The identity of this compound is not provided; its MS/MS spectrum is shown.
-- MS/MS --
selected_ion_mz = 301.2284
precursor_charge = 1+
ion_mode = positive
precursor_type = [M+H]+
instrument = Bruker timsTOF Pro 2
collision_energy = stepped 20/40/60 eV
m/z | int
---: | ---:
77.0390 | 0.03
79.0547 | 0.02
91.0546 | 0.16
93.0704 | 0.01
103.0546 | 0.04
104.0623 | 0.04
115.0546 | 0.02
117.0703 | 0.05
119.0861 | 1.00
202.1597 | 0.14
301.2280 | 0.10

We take [M+H]+, so the intact neutral weighs 301.2284 - 1.0073 = 300.2211 Da.
8 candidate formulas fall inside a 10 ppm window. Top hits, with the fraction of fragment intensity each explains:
C17H33O2P -2.3 ppm, 2%
C19H28N2O +3.2 ppm, 100%
C12H25FN8 +8.3 ppm, 93%
C19H28N2O (+3.2 ppm, RDBE 7) gives the best fit to the product ions.
Assign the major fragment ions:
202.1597 C14H20N+, loss of C5H9NO
119.0861 C9H11+, loss of C10H18N2O
117.0703 C9H9+, loss of C10H20N2O
104.0623 C8H8+, loss of C11H21N2O
103.0546 C8H7+, loss of C11H22N2O
91.0546 C7H7+, loss of C12H22N2O; benzyl/tropylium
77.0390 C6H5+, loss of C13H24N2O; phenyl
Matched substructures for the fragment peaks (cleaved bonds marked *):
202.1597 *C1(NCc2cccc(C)c2C)CCCC1
119.0861 *Cc1cccc(C)c1C
117.0703 *Cc1cccc(C)c1C
104.0623 *c1cccc(C)c1C
It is N-(cyclopropylmethyl)-1-{[(2,3-dimethylphenyl)methyl]amino}cyclopentane-1-carboxamide, C19H28N2O; SMILES string Cc1cccc(CNC2(C(=O)NCC3CC3)CCCC2)c1C.
